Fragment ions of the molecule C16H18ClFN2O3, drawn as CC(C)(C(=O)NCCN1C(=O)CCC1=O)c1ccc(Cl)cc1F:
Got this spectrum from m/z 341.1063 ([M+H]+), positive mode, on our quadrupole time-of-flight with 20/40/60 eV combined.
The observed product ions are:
m/z	intensité	attribution
103.055	31
107.030	28
120.081	83
123.061	63	C8H8F+
125.071	47	C6H9N2O+
126.055	52	C6H8NO2+
143.006	999
143.082	42	C6H11N2O2+
162.092	107	C10H12NO+
171.038	965	C9H9ClF+
341.107	168	C16H19ClFN2O3+
Collision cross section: 178.0
